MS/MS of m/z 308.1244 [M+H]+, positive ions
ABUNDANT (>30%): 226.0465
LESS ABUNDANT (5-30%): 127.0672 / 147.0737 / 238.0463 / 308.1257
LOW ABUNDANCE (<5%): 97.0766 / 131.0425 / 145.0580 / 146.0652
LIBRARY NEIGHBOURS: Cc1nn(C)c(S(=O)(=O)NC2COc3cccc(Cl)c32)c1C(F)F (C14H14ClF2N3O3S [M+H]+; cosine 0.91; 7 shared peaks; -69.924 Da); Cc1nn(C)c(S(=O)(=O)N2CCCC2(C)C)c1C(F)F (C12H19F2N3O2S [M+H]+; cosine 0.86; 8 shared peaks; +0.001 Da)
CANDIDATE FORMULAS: C10H13F4N7 (+0.9 ppm), C12H19F2N3O2S (+1.7 ppm), C12H22FN3OS2 (-5.6 ppm), C11H21N3O5S (-10.0 ppm); 37 CHNOPSFCl formulas within 10 ppm
FORMULA: C12H19F2N3O2S
PRECURSOR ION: C12H20F2N3O2S+
FRAGMENTS: 238.0463 C7H10F2N3O2S+; 226.0465 C6H10F2N3O2S+; 147.0737 C6H9F2N2+; 146.0652 C6H12NOS+; 145.0580 C6H7F2N2+; 127.0672 C6H8FN2+; 97.0766 C5H9N2+
NAME: 4-(difluoromethyl)-N-[(1-ethylcyclopropyl)methyl]-1,3-dimethyl-1H-pyrazole-5-sulfonamide
SMILES: O=S(=O)(NCC1(CC)CC1)c1c(C(F)F)c(C)nn1C
INSTRUMENT: Bruker timsTOF Pro 2
COLLISION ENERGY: stepped 20/40/60 eV
CCS: 165.7
